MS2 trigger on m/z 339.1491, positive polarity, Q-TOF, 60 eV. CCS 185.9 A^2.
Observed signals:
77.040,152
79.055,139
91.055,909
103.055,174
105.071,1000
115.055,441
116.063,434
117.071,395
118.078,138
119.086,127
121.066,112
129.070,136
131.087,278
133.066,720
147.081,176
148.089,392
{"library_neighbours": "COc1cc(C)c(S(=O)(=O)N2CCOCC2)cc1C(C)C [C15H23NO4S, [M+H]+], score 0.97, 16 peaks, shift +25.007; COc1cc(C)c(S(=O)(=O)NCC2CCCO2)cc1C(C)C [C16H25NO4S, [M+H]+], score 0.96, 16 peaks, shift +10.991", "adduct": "[M+H]+", "candidate_formulas": "C15H22N4O3S (+1.7 ppm), C14H27ClN2O3S (-3.7 ppm), C9H23N8O2PS (+4.7 ppm), C12H20F2N4O5 (+4.9 ppm); 53 CHNOPSFCl formulas within 10 ppm", "formula": "C15H22N4O3S", "fragments": "117.071 C9H9+; 105.071 C8H9+; 91.055 C7H7+", "smiles": "COc1cc(C)c(S(=O)(=O)N(C)Cc2nnc[nH]2)cc1C(C)C"}
